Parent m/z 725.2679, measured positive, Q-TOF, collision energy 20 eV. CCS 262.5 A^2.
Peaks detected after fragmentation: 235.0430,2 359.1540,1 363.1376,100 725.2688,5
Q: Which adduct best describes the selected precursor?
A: [2M+H]+
Q: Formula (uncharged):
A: C18H22N2O4S
Q: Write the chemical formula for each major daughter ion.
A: 363.1376 C18H23N2O4S+
Q: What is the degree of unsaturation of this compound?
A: 9
Q: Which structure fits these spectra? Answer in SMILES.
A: CCOc1ccc(S(=O)(=O)NC2CCN(C)C(=O)C2)c2ccccc12
